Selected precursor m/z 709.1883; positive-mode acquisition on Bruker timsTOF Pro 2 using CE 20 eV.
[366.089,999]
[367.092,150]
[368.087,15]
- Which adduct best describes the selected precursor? [2M+Na]+
- MONOISOTOPIC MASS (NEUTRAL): 343.0991
- What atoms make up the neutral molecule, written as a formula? C17H17N3O3S
- State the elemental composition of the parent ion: C34H34N6NaO6S2+
